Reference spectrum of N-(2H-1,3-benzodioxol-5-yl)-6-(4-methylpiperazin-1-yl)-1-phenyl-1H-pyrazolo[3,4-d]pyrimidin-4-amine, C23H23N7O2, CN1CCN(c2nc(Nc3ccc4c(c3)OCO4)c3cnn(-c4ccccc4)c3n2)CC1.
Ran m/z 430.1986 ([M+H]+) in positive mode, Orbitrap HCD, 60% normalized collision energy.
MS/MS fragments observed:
strong (>30%): 288.0769 373.1402 [C20H17N6O2+]
medium (5-30%): 84.0806 [C5H10N+] 86.0710 315.1352 [C18H15N6+] 330.0985 [C18H12N5O2+] 343.1296 [C19H15N6O+]
